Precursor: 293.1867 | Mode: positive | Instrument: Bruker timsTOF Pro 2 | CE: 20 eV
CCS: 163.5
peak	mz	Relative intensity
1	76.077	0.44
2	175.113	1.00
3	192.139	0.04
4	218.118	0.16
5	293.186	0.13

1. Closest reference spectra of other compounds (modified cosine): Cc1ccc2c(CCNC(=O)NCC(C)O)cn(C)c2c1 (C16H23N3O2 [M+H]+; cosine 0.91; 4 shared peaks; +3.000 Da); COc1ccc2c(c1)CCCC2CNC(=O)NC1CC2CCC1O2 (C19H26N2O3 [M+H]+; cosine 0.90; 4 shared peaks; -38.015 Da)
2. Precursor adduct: [M+H]+
3. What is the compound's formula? C16H24N2O3
4. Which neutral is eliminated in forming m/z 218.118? C3H9NO
5. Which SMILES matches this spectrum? COc1ccc2c(c1)CCCC2CNC(=O)NC(C)CO
6. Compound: 3-(1-hydroxypropan-2-yl)-1-[(6-methoxy-1,2,3,4-tetrahydronaphthalen-1-yl)methyl]urea
